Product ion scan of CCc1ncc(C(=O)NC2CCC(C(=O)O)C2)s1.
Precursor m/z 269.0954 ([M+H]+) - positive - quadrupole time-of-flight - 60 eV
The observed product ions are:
{86.0067, 11} C3H4NS+|{99.0146, 100} C4H5NS+|{101.0102, 5}|{112.0225, 4} C5H6NS+|{114.0379, 22} C5H8NS+
CCS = 162.4
